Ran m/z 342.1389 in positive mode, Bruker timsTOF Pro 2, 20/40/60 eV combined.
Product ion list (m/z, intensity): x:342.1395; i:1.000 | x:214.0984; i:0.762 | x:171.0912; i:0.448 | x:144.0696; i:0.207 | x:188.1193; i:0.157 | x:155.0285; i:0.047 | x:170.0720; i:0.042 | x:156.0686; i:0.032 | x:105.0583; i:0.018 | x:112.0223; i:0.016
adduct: [M+H]+
formula: C17H19N5OS
smiles: Cc1ncc(CNC(=O)NC(C)c2cccc(-n3ccnc3)c2)s1
